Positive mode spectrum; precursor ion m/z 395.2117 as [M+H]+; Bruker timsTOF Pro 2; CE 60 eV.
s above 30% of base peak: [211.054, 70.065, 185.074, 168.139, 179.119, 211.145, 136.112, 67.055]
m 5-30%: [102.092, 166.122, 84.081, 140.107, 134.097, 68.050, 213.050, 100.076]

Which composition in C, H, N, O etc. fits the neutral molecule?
C19H30N4O3S
Any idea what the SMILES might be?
COC1CCN(C2CCCC2NC(=O)Nc2ncc(C3CCOCC3)s2)C1
